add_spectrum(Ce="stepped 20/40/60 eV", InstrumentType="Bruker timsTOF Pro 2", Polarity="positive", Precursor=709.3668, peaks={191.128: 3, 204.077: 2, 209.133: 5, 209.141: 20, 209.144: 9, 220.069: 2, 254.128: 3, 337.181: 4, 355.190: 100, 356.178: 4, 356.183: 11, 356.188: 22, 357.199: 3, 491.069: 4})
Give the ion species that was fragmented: [2M+H]+. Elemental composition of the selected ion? C36H45N12O4+. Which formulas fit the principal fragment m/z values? 209.141 C10H17N4O+. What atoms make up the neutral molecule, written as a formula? C18H22N6O2. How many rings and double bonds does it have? 11. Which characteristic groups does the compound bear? alcohol, tertiary amine, benzene ring, piperidine. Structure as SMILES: Cn1cnnc1CC1(O)CCCN(Cc2nc(-c3ccccc3)no2)C1.
